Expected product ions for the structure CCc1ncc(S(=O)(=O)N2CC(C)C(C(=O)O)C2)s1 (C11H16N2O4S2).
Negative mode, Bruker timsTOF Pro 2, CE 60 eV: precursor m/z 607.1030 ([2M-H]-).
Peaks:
	[82.065, 3] [C5H8N-]
	[112.022, 6] [C5H6NS-]
	[146.028, 10] [C5H8NO2S-]
	[175.984, 23] [C5H6NO2S2-]
	[259.058, 100] [C10H15N2O2S2-]
Ion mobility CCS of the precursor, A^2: 237.0
